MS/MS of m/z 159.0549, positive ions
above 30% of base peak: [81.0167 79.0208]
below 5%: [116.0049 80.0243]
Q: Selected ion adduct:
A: [M+H-H2O]+
Q: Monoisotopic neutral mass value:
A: 176.0586
Q: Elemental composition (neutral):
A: C9H8N2O2
Q: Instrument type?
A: Orbitrap ID-X
Q: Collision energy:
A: NCE 15
